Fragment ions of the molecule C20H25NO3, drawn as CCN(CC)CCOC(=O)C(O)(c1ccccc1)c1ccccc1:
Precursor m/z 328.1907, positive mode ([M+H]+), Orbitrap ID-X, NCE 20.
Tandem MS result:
(100.1120 | 100) C6H14N+
(328.1900 | 96) C20H26NO3+
(310.1799 | 72) C20H24NO2+
(118.1226 | 55) C6H16NO+
(239.1064 | 34) C16H15O2+
(73.0283 | 18) C3H5O2+
(165.0711 | 15)
(116.1069 | 14) C6H14NO+
